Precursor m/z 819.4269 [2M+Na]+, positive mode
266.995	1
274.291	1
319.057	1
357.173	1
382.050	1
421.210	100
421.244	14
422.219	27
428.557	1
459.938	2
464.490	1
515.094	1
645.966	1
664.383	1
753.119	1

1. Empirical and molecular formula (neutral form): C23H30N2O4
2. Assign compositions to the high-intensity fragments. 421.210 C23H30N2NaO4+
3. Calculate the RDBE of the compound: 10
4. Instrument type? Bruker timsTOF Pro 2
5. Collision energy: 40 eV
6. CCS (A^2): 286.1
